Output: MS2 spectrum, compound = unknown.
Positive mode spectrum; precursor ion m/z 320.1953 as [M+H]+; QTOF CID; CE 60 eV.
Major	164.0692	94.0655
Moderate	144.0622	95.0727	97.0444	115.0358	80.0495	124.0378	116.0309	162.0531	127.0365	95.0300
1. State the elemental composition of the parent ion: C15H25F3N3O+
2. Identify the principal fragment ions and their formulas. 164.0692 C7H9F3N+, 162.0531 C7H7F3N+, 144.0622 C7H8F2N+, 124.0378 C4H5F3N+, 116.0309 C5H4F2N+, 115.0358 C6H5F2+, 94.0655 C6H8N+, 80.0495 C5H6N+
3. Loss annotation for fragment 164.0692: C8H16N2O
4. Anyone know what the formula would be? C15H24F3N3O
5. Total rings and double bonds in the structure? 4
6. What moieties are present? secondary amine; urea; piperidine; pyrrolidine; trifluoromethyl
7. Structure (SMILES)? CCC1(CC)CN(C(=O)NCC23CNCC2(C(F)(F)F)C3)C1
